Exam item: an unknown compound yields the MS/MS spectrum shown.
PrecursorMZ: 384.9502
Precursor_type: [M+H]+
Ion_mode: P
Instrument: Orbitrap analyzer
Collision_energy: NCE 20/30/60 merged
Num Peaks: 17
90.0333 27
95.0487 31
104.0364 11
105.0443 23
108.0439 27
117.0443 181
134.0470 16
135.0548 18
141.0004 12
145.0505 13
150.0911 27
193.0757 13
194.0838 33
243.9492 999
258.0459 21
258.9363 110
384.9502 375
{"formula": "C13H9IN2O2S", "smiles": "O=S(=O)(c1ccccc1)n1c(I)cc2cccnc21"}
